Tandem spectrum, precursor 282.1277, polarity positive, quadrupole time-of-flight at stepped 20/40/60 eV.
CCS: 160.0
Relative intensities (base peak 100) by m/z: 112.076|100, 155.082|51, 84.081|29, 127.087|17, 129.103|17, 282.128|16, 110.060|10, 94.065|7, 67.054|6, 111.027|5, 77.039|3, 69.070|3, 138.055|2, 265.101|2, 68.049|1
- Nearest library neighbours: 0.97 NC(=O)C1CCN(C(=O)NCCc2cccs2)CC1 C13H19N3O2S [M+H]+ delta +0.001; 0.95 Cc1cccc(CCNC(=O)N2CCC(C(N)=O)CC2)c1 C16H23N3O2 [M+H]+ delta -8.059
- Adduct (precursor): [M+H]+
- Formulas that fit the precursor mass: C10H20FN3O3S (-1.8 ppm), C13H19N3O2S (+2.2 ppm), C12H21ClFNO3 (+3.6 ppm), C8H20ClN7S (+5.3 ppm), C14H20NO3P (+8.3 ppm); 20 CHNOPSFCl formulas within 10 ppm
- Formula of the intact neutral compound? C13H19N3O2S
- Precursor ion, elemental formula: C13H20N3O2S+
- Fragmentation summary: 155.082 C7H11N2O2+, 129.103 C6H13N2O+, 127.087 C6H11N2O+, 112.076 C6H10NO+, 84.081 C5H10N+
- Are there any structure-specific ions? 84.081 = tetrahydropyridinium (piperidine type)
- What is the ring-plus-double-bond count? 6
- What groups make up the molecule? amide; urea; piperidine; thiophene
- Structure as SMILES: NC(=O)C1CCN(C(=O)NCCc2ccsc2)CC1
